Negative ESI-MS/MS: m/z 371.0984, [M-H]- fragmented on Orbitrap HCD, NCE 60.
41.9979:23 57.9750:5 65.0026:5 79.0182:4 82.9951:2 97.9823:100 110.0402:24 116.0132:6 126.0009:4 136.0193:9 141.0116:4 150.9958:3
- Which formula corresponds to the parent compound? C18H17FN4O2S
- What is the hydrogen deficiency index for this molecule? 12
- Compound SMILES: O=C(Nc1ccc(F)cc1)N1CCC(c2nnc(-c3ccco3)s2)CC1
